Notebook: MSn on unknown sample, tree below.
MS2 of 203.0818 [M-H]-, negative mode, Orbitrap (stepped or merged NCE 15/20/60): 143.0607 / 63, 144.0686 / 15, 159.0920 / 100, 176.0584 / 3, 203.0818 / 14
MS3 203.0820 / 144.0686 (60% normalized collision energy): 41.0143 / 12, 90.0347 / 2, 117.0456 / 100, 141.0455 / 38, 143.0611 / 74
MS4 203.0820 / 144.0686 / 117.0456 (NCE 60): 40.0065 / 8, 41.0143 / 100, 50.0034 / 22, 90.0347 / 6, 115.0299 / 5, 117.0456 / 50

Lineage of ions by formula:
C11H11N2O2-, minus C2H3O2 gives C9H8N2-, minus C2H3 gives C7H5N2-
{"formula": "C11H12N2O2", "smiles": "CCc1nc2ccccc2n1CC(=O)O"}
